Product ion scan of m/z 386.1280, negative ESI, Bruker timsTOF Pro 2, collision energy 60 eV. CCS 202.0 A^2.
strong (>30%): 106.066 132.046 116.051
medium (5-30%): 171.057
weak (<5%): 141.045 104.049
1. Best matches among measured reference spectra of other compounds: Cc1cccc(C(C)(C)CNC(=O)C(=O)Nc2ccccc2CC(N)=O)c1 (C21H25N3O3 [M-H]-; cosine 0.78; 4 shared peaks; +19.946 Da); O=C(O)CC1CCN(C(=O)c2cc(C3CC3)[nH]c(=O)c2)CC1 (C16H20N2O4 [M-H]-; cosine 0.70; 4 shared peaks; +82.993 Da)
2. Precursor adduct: [M-H]-
3. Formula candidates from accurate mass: C20H22ClN3O3 (+0.8 ppm), C13H22ClN9OS (-1.0 ppm), C19H27Cl2NO3 (-3.9 ppm), C16H26N3O4PS (-7.5 ppm); 110 CHNOPSFCl formulas within 10 ppm
4. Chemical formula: C20H22ClN3O3
5. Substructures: amide, benzene ring, aryl chloride
6. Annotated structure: CC(C)(CNC(=O)C(=O)Nc1ccccc1CC(N)=O)c1cccc(Cl)c1
